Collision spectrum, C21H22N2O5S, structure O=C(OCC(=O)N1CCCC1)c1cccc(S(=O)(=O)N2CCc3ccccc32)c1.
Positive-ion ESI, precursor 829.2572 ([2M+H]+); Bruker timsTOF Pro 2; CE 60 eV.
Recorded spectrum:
> 30 %: 286.0531 [C15H12NO3S+], 222.0924, 119.0735 [C8H9N+] | 5–30 %: 298.0747 [C13H16NO5S+], 194.0976, 168.9965 [C7H5O3S+], 118.0655 [C8H8N+]
CCS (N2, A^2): 274.5
